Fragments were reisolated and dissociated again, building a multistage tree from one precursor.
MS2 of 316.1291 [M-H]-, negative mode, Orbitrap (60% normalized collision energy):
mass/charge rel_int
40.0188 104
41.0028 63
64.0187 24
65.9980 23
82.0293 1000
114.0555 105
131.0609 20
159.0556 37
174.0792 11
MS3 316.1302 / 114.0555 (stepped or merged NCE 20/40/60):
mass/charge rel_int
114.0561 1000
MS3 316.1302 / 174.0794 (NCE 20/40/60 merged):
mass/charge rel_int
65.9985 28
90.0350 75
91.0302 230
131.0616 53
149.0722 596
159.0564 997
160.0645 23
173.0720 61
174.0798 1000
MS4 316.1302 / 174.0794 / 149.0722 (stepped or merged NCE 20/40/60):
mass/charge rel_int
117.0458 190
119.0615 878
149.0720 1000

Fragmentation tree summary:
C16H18N3O4-, minus C11H10N2O2 gives C5H8NO2-
C16H18N3O4-, minus C6H8NO3 gives C10H10N2O-, minus C2H gives C8H9N2O-
Formula: C16H19N3O4
Smiles: Cc1cc(-n2c(C)cc(C(=O)N3CCCC3C(=O)O)c2C)no1
